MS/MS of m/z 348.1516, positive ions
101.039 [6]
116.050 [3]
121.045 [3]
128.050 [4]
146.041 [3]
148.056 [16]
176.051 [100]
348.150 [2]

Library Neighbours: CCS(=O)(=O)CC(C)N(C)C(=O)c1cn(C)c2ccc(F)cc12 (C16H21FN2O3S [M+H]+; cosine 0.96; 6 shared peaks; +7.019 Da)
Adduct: [M+H]+
Candidate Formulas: C21H18FN3O (+2.7 ppm), C17H24ClF2NO2 (-5.9 ppm), C24H17N3 (+6.0 ppm), C16H18F5N3 (+6.4 ppm); 61 CHNOPSFCl formulas within 10 ppm
Formula: C21H18FN3O
Fragments: 176.051 C10H7FNO+, 148.056 C9H7FN+, 128.050 C9H6N+, 101.039 C8H5+
Rdbe: 14
Smiles: Cn1cc(C(=O)N(Cc2ccc(C#N)cc2)C2CC2)c2cc(F)ccc21
Instrument: Bruker timsTOF Pro 2
Collision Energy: stepped 20/40/60 eV
Ccs: 187.5
